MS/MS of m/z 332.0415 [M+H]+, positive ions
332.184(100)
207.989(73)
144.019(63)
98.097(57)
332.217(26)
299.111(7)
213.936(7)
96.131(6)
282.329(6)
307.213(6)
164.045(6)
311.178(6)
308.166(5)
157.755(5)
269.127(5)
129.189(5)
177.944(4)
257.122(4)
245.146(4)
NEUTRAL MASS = 331.0335
CANDIDATE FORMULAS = C9H19ClN3O2PS2 (-0.8 ppm), C13H9ClF3N3O2 (+2.1 ppm), C13H15Cl2N3OS (+8.9 ppm); 88 CHNOPSFCl formulas within 10 ppm
FORMULA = C13H9ClF3N3O2
RDBE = 9
NAME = 3-chloro-N-(6-methyl-2-oxo-1,2-dihydropyrimidin-4-yl)-5-(trifluoromethyl)benzamide
SMILES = Cc1cc(NC(=O)c2cc(Cl)cc(C(F)(F)F)c2)nc(=O)[nH]1
INSTRUMENT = Bruker timsTOF Pro 2
COLLISION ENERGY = stepped 20/40/60 eV
CCS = 253.7
